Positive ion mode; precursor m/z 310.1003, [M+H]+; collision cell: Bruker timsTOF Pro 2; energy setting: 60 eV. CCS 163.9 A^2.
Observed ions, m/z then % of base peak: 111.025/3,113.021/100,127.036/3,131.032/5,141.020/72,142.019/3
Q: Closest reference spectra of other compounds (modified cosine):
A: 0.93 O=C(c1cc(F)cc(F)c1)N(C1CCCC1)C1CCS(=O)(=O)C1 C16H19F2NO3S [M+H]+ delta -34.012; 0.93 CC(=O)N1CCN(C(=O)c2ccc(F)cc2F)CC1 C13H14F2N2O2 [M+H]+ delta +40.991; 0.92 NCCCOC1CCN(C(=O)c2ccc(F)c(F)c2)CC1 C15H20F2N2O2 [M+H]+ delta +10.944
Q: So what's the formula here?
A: C14H13F2N3O3
Q: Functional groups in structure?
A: amide; benzene ring; pyrazole; aryl fluoride
Q: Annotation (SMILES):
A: O=C(NC1COCC1Oc1cn[nH]c1)c1ccc(F)c(F)c1
